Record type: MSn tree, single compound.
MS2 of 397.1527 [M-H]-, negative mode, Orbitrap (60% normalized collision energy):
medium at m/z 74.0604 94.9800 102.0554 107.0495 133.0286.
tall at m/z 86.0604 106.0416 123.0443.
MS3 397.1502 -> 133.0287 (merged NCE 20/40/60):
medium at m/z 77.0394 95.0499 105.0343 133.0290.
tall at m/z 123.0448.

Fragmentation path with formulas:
C20H21N4O5- -(C12H16N4O3)-> C8H5O2-
Formula	C20H22N4O5
Class	Depsides and depsidones
Name	Camostat Mesilate
Smiles	CN(C)C(=O)COC(=O)Cc1ccc(OC(=O)c2ccc(N=C(N)N)cc2)cc1
